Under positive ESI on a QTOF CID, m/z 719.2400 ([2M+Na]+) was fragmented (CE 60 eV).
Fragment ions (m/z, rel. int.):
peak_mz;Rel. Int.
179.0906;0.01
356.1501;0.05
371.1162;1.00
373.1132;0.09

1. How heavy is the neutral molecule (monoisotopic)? 348.1256
2. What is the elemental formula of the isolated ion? C32H40N8NaO6S2+
3. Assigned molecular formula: C16H20N4O3S
4. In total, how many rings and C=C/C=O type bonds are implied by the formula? 9
5. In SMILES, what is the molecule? CCOC(=O)C1CCCN(C(=O)c2csc(-c3cnn(C)c3)n2)C1
